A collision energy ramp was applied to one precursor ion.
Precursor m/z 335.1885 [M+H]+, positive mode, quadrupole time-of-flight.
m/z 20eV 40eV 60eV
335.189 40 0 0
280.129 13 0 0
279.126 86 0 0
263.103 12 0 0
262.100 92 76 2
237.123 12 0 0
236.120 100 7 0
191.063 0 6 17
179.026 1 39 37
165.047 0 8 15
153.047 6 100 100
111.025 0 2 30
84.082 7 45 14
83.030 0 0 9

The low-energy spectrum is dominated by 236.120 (C12H15FN3O+), the high-energy spectrum by 153.047 (C7H6FN2O+).
FORMULA: C17H23FN4O2
NAME: N-tert-butyl-4-[(5-fluoro-1,3-benzoxazol-2-yl)amino]piperidine-1-carboxamide
SMILES: C1(Nc2nc3cc(F)ccc3o2)CCN(C(=O)NC(C)(C)C)CC1
